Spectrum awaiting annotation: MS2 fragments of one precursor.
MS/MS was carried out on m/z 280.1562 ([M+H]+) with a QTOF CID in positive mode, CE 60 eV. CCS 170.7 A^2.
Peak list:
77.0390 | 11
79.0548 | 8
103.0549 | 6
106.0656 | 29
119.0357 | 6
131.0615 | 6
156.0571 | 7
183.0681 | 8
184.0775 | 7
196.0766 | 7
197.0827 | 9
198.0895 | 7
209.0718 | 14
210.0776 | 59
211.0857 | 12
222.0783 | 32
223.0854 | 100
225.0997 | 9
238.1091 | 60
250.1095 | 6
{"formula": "C16H17N5", "rdbe": "11", "groups": "aniline nitrogen; benzene ring; imidazole; pyrimidine", "smiles": "CCc1cccc(Nc2ncnc3c2ncn3C2CC2)c1"}
